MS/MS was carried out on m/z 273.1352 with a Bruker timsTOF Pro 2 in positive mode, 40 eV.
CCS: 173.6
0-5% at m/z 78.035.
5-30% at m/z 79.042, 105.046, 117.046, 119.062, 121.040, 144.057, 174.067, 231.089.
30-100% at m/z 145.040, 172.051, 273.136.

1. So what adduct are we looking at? [M+H]+
2. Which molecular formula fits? C14H16N4O2
3. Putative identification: (3R)-3-methyl-4-[1-(pyridin-3-yl)-1H-pyrazole-4-carbonyl]morpholine
4. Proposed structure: CC1COCCN1C(=O)c1cnn(-c2cccnc2)c1
